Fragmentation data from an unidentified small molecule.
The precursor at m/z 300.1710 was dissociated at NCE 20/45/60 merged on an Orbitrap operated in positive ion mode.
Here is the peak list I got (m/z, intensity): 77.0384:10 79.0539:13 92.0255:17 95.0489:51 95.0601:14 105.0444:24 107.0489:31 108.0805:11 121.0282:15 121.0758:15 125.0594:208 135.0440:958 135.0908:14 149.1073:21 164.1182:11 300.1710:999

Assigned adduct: [M+H]+. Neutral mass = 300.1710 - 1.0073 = 299.1637 Da.
We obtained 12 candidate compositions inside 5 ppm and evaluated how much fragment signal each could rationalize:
C9H23ClFN7O +0.2 ppm, 86%
C17H21N3O2 +1.2 ppm, 99%
C14H22FN3O3 -2.7 ppm, 99%
C15H26NO3P -4.4 ppm, 93%
Equal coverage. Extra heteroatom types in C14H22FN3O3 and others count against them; C17H21N3O2 stands (+1.2 ppm, RDBE 9).
Taking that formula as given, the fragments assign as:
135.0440 C8H7O2+, loss of C9H15N3; methylenedioxybenzyl or methoxybenzoyl
107.0489 C7H7O+, loss of C10H15N3O
95.0489 C6H7O+, loss of C11H15N3O
These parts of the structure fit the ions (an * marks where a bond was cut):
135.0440 *C(=O)c1cccc(OC)c1
107.0489 *c1cccc(OC)c1
95.0489 *Oc1cccc(*)c1
Output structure COc1cccc(C(=O)N2CCCC(c3cncn3C)C2)c1, formula C17H21N3O2.
